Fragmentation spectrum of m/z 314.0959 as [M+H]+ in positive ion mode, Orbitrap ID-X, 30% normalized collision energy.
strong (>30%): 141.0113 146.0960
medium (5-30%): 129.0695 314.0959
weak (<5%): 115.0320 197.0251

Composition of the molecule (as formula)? C16H15N3O2S. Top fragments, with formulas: 197.0251 C7H7N3O2S+, 146.0960 C10H12N+, 141.0113 C5H5N2OS+, 129.0695 C10H9+. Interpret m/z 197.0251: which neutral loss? C9H9. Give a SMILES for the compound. Cc1cc(N2C(=O)C3CCC(c4ccccc4)N3C2=O)sn1. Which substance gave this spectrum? (5S,7aS)-2-(3-methyl-1,2-thiazol-5-yl)-5-phenyl-hexahydro-1H-pyrrolo[1,2-c]imidazole-1,3-dione.
